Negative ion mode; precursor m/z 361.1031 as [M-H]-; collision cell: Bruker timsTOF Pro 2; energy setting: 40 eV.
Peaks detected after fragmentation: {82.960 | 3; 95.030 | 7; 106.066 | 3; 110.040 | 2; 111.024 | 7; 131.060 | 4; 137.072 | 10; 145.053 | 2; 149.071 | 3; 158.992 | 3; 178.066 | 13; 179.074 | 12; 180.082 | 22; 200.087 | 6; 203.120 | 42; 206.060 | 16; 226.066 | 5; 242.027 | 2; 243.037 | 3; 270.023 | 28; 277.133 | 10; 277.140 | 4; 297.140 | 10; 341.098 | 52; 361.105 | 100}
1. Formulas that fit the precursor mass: C12H18F4N2O6 (+0.8 ppm), C18H19FN2O3S (+0.9 ppm), C12H20FN6O2PS (+3.8 ppm), C21H18N2O2S (+4.1 ppm), C16H27O3PS2 (-9.8 ppm); 118 CHNOPSFCl formulas within 10 ppm
2. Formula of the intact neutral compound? C18H19FN2O3S
3. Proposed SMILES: Cc1cccc(NS(=O)(=O)c2ccccc2F)c1C(=O)N1CCCC1
